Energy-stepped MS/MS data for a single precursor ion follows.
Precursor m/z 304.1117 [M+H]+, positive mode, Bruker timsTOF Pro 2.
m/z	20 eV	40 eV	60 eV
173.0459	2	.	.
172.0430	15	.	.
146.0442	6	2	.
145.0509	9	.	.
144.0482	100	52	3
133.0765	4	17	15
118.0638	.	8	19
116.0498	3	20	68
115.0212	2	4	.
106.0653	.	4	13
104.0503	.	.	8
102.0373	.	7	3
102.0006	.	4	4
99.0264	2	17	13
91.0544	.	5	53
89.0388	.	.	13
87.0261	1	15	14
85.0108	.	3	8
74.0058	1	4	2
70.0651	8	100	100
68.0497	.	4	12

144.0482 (C6H10NOS+) is most intense at low collision energy but is overtaken by 70.0651 (C4H8N+) at high collision energy.
- What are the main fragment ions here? 144.0482 C6H10NOS+, 133.0765 C8H9N2+, 91.0544 C7H7+, 89.0388 C7H5+, 70.0651 C4H8N+, 68.0497 C4H6N+
- State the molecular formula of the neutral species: C15H17N3O2S
- SMILES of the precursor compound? C=CCNC(=O)CSCc1nc(-c2ccccc2C)no1
